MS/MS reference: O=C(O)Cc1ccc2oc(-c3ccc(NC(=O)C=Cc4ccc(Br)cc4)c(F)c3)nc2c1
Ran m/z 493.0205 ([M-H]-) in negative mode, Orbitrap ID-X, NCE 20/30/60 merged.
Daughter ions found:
Ion m/z: 78.918 248.059 249.066 293.056 322.981 429.023 473.013 493.019
RelativeIntensity: 100.0 2.9 4.7 3.6 6.4 11.2 39.6 33.1
assignment: [Br-] [C15H8N2O2-] [C15H9N2O2-] [C16H9N2O4-] - [C23H14BrN2O2-] [C24H14BrN2O4-] [C24H15BrFN2O4-]
